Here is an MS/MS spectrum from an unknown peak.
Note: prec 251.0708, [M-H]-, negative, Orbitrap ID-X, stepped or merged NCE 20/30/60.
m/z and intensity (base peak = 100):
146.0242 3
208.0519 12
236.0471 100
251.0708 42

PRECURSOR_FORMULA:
C16H11O3-
Assign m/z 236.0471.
C15H8O3-
Which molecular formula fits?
C16H12O3
What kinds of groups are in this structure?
ketone, methoxy, benzene ring
Give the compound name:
anisindione
What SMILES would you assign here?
COc1ccc(C2C(=O)c3ccccc3C2=O)cc1
